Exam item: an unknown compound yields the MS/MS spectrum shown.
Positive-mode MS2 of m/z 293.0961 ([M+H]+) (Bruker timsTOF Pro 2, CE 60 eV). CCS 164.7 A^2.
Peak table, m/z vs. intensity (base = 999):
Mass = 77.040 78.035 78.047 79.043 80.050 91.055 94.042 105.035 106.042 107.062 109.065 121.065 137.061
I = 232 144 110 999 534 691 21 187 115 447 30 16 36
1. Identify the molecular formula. C14H16N2O3S
2. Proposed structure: c1(S(=O)(=O)N(C)c2ccccn2)ccc(OC)c(C)c1
